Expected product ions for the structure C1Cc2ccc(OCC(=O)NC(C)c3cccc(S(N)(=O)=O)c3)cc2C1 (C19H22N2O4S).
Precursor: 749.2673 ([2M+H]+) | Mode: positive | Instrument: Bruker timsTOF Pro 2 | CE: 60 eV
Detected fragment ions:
mass/charge	Relative
103.0547	0.05
104.0540	0.02
119.0862	0.05
133.0657	0.05
135.0816	0.40
141.0702	0.03
147.0810	0.57
175.0744	0.19
184.0429	1.00
192.0931	0.07
192.1043	0.35
249.1262	0.03
